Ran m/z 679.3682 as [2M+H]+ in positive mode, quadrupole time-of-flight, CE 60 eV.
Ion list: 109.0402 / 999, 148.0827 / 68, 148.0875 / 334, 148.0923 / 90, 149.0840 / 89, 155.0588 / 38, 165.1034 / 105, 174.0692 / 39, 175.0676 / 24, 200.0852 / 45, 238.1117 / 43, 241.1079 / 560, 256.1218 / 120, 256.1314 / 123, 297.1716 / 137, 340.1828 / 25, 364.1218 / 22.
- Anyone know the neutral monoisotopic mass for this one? 339.1808
- What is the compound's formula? C17H21N7O
- Ion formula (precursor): C34H43N14O2+
- Annotate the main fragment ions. 256.1314 C12H14N7+, 165.1034 C9H13N2O+, 148.0875 C8H10N3+, 109.0402 C5H5N2O+
- What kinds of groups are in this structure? amide, benzene ring, pyrazole
- Proposed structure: Cc1nn(C(C)(C)C)cc1C(=O)Nc1cccc(-n2nnnc2C)c1
